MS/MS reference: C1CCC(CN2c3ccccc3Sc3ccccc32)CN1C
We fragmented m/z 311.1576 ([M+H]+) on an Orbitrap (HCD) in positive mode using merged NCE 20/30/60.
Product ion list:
LARGE [>30%] | 112.1119	58.0651	311.1579
MEDIUM [5-30%] | 180.0811	212.0532	70.0651	84.0807	236.0534
